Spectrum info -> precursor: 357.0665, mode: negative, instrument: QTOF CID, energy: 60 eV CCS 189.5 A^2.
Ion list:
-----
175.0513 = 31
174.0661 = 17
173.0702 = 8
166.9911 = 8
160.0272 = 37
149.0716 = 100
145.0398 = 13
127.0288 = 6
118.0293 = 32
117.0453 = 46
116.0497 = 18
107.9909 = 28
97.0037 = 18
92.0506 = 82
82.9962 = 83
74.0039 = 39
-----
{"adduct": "[M-H]-", "candidate_formulas": "C16H14N4O4S (+0.6 ppm), C10H20Cl2N6O2S (-2.2 ppm), C18H15ClN2O4 (+4.9 ppm), C10H19ClN4O6S (+6.7 ppm), C12H17ClF6O3 (-9.1 ppm); 132 CHNOPSFCl formulas within 10 ppm", "formula": "C16H14N4O4S", "precursor_ion": "C16H13N4O4S-", "fragments": "175.0513 C9H7N2O2-; 149.0716 C8H9N2O-; 118.0293 C7H4NO-; 117.0453 C7H5N2-; 116.0497 C8H6N-; 97.0037 C3HN2O2-; 92.0506 C6H6N-; 82.9962 C4H3S-", "name": "N-methyl-3-{2-[2-oxo-5-(thiophen-2-yl)-2,3-dihydro-1,3,4-oxadiazol-3-yl]acetamido}benzamide", "smiles": "CNC(=O)c1cccc(NC(=O)Cn2nc(-c3cccs3)oc2=O)c1"}
